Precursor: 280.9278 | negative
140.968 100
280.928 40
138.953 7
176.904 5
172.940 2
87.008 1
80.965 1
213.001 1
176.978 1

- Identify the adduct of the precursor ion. [M-H]-
- What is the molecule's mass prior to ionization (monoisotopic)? 281.9360
- Elemental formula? C4H10O6S4
- The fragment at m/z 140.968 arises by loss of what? C2H4O3S2
- What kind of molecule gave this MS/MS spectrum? Organic sulfonic acids and derivatives / Organosulfonic acids and derivatives
- Give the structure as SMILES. O=S(=O)(O)CCSSCCS(=O)(=O)O
- Which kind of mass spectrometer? Orbitrap ID-X
- CE: NCE 20
